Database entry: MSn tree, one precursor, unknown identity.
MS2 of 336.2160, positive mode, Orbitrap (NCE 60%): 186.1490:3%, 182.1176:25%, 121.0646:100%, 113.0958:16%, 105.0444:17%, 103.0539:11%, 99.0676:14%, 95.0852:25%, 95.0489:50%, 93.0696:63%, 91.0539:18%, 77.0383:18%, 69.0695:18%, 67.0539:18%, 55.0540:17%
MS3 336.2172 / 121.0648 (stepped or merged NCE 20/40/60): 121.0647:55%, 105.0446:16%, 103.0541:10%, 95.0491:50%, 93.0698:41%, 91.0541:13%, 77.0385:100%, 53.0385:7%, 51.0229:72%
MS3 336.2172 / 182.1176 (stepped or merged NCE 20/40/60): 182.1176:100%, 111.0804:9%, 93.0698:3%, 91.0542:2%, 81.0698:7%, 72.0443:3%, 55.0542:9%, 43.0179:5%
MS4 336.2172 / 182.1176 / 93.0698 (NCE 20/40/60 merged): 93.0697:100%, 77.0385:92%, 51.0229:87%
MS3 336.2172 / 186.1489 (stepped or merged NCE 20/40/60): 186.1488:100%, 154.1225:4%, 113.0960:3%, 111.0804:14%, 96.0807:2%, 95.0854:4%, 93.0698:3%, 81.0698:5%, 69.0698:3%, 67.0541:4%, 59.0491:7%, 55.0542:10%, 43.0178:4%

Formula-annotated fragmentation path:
C19H30NO4+, minus C11H21NO3 gives C8H9O+
C19H30NO4+, minus C9H14O2 gives C10H16NO2+, minus C3H7NO2 gives C7H9+
C19H30NO4+, minus C9H10O2 gives C10H20NO2+
What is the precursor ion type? [M+H]+
Provide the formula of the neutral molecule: C19H29NO4
What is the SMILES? COCCN(CC1(C)CCOCC1)C(=O)C(C)Oc1ccccc1
